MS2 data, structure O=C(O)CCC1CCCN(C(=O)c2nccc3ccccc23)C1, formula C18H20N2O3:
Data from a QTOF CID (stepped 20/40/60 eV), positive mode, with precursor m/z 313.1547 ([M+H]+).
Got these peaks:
**Dominant (>30%)** 128.051 [C9H6N+] / 313.156 [C18H21N2O3+]
**Intermediate (5-30%)** 101.039 / 156.045 [C10H6NO+] / 295.145 [C18H19N2O2+]
**Minor (<5%)** 146.061 [C9H8NO+]
Collision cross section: 168.8
